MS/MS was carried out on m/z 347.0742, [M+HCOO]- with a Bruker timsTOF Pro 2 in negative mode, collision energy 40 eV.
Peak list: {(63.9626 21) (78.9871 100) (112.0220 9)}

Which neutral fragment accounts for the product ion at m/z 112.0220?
C8H13NO5S
Which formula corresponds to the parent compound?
C12H18N2O3S2
SMILES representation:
CS(=O)(=O)CC1(CNC(=O)NCc2cccs2)CC1
